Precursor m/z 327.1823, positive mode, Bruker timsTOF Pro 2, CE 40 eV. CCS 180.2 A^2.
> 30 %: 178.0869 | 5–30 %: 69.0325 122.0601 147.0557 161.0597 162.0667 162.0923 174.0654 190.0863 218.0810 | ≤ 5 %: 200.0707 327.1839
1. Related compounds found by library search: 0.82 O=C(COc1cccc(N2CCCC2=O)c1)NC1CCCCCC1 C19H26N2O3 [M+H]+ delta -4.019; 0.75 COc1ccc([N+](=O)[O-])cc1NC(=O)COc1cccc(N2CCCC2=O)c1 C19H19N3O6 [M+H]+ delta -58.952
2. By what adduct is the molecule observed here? [M+H]+
3. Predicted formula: C18H22N4O2
4. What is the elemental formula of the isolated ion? C18H23N4O2+
5. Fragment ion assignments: 218.0810 C10H10N4O2+, 200.0707 C12H10NO2+, 190.0863 C11H12NO2+, 162.0923 C10H12NO+, 162.0667 C8H8N3O+, 122.0601 C7H8NO+, 69.0325 C4H5O+
6. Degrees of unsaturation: 10
7. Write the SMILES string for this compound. O=C(COc1cccc(-n2cncn2)c1)N(C1CCCC1)C1CC1
